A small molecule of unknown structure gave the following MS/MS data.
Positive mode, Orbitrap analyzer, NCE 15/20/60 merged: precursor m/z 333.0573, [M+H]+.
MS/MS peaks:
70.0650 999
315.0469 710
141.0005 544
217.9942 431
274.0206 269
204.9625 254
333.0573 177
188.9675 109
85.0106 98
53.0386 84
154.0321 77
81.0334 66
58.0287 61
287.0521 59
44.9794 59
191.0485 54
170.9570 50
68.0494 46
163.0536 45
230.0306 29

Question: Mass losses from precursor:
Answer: H2O (water) to 315.0469
Question: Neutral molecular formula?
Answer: C12H16N2O5S2
Question: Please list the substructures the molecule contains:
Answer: carboxylic acid, amide, sulfonamide, pyrrolidine, thiophene
Question: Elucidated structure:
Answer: CNC(=O)C1CCCN1S(=O)(=O)c1c(C)csc1C(=O)O
